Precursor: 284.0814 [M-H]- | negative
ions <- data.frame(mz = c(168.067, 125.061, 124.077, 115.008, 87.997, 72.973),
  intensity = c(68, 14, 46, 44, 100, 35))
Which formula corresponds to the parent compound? C12H16ClN3O3. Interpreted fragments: 168.067 C8H10NO3-; 125.061 C7H9O2-; 124.077 C7H10NO-; 115.008 C4H4ClN2-. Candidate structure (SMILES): Cn1ncc(Cl)c1C(=O)NC1CCC(C(=O)O)CC1. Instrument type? Bruker timsTOF Pro 2. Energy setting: 40 eV. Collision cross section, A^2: 163.5.
